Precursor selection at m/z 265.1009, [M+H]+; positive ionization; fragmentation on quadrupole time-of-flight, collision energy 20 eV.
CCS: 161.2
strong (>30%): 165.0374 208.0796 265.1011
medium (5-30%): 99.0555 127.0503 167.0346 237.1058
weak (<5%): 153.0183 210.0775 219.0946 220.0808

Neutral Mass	264.0932
Neutral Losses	CO (carbon monoxide) to 237.1058
Formula	C13H16N2O2S
Rdbe	7
Groups	amide, lactam, piperazine, thiophene
Smiles	C1CCCc2scc(C(=O)N3CCNC(=O)C3)c21
Name	4-(4,5,6,7-tetrahydro-1-benzothiophene-3-carbonyl)piperazin-2-one
